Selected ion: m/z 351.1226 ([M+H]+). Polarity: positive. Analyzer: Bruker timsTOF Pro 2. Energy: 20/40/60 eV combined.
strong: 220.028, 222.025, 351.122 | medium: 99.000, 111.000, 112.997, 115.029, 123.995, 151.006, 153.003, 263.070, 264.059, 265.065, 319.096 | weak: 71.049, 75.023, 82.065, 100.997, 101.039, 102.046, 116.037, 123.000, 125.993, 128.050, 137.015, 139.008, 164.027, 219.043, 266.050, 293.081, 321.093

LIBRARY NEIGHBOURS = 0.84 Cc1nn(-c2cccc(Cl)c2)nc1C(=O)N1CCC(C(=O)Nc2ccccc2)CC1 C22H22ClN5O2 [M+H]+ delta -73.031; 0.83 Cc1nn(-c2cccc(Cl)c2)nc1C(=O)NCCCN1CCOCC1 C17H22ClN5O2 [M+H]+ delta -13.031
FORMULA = C16H19ClN4O3
FRAGMENTS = 263.070 C12H12ClN4O+, 220.028 C10H7ClN3O+, 111.000 C6H4Cl+
RDBE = 9
SMILES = COCC1CN(C(=O)c2nn(-c3cccc(Cl)c3)nc2C)CCO1
